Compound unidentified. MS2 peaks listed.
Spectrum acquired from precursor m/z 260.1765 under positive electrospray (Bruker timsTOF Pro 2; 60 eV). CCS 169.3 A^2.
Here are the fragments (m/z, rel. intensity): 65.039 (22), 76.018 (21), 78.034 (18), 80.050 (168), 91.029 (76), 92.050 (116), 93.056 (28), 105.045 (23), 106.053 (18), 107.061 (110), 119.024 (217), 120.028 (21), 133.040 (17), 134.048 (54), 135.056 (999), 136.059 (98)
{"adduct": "[M+H]+", "precursor_ion": "C15H22N3O+", "fragments": "135.056 C7H7N2O+; 119.024 C6H3N2O+; 107.061 C6H7N2+; 92.050 C6H6N+; 80.050 C5H6N+", "formula": "C15H21N3O", "rdbe": "7", "groups": "urea; pyridine; pyrrolidine", "smiles": "Cc1ccc(NC(=O)N2CCC(C3CCC3)C2)cn1"}
